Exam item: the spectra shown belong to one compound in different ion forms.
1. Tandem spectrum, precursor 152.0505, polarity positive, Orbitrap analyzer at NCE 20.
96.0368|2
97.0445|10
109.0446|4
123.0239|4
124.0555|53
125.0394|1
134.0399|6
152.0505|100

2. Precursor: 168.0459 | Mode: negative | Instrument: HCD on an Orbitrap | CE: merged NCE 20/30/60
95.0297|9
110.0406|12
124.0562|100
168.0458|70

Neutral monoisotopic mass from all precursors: 169.0538 from 152.0505 as [M+H-H2O]+, 169.0532 from 168.0459 as [M-H]-.
FORMULA: C8H8FNO2
FRAGMENTS: from the [M-H]- precursor, 124.0562 C7H7FN-; 110.0406 C6H5FN-; 95.0297 C6H4F-
SMILES: CNc1ccc(F)cc1C(=O)O
NAME: 5-fluoro-2-(methylamino)benzoic acid
